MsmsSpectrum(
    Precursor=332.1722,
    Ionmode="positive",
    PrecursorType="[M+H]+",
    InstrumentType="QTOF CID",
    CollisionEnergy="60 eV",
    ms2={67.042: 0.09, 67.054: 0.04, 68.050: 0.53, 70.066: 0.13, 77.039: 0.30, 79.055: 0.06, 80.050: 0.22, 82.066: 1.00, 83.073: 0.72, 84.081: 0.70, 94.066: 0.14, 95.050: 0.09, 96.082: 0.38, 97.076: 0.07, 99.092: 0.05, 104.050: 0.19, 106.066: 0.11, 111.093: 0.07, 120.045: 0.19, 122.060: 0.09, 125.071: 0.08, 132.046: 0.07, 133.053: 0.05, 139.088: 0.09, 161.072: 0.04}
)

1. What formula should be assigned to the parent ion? C16H22N5O3+
2. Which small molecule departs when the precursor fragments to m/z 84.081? C11H12N4O3
3. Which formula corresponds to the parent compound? C16H21N5O3
4. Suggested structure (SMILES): CCOC(=O)NC1CCCN(C(=O)Cn2nnc3ccccc32)C1
